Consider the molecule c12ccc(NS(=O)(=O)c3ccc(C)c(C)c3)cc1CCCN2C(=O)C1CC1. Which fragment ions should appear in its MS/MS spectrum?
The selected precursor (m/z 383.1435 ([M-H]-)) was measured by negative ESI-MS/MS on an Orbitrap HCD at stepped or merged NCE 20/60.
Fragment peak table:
<pre>
383.143 : 100 C21H23N2O3S-
169.032 : 73 C8H9O2S-
313.101 : 9 C17H17N2O2S-
215.118 : 7 C13H15N2O-
355.111 : 6 C19H19N2O3S-
63.962 : 5 O2S-
314.109 : 5 C17H18N2O2S-
315.116 : 4 C17H19N2O2S-
</pre>
